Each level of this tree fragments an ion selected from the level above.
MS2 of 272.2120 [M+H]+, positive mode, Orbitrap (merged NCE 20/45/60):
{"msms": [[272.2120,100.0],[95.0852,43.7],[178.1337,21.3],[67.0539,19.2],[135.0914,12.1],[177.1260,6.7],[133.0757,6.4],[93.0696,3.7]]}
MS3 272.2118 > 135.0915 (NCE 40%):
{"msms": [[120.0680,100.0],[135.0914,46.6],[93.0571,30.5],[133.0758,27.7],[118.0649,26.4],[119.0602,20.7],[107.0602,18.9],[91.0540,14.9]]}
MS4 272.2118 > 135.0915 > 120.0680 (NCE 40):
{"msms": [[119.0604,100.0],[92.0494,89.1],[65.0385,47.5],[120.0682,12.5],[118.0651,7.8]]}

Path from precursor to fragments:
C17H26N3+ -(C9H15N)-> C8H11N2+ -(CH3)-> C7H8N2+
1. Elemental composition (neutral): C17H25N3
2. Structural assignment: Nc1ccc(N2CCN(C3CC4CCC3C4)CC2)cc1
